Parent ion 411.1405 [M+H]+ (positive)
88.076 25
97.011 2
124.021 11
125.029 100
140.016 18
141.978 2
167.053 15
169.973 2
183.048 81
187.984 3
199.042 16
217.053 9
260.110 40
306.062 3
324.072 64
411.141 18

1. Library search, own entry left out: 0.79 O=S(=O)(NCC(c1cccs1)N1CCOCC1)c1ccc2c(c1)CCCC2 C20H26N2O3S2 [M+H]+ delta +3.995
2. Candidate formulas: C19H26N2O4S2 (-0.4 ppm), C14H27ClF3N2O4P (-4.1 ppm), C12H23N6O8P (+4.2 ppm), C10H25F2N6O5PS (+4.7 ppm); 102 CHNOPSFCl formulas within 5 ppm
3. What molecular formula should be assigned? C19H26N2O4S2
4. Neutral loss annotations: C4H9NO (morpholine) to 324.072
5. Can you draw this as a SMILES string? COc1cc(C)c(C)cc1S(=O)(=O)NCC(c1cccs1)N1CCOCC1
6. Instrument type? Orbitrap ID-X
7. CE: NCE 20%
